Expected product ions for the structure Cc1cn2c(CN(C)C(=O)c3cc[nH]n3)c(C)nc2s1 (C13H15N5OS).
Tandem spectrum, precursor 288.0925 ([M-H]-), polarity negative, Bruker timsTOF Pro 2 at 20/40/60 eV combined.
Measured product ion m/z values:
M/Z = 67.0307, 67.0336, 112.0093, 113.0188, 122.0715, 124.0518, 163.0324, 194.0742, 194.0819, 288.0920
I = 12, 3, 5, 7, 4, 92, 5, 5, 3, 100
